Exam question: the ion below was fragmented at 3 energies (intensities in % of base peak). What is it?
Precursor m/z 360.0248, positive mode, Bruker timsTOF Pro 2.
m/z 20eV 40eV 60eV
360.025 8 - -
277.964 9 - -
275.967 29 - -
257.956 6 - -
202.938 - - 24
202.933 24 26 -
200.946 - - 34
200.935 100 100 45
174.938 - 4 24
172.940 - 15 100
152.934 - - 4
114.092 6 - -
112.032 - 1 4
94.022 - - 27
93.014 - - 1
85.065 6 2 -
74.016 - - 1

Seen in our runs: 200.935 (C7H3BrFO+) tops the low-energy scan, 172.940 (C6H3BrF+) tops the high-energy scan.
- Which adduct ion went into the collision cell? [M+H]+
- Product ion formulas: 275.967 C9H8BrFNO3+; 200.935 C7H3BrFO+; 172.940 C6H3BrF+; 94.022 C6H3F+
- Which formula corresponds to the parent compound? C14H15BrFNO4
- 2D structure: C(=O)(c1cc(F)ccc1Br)N(CC(=O)O)C1CCOCC1
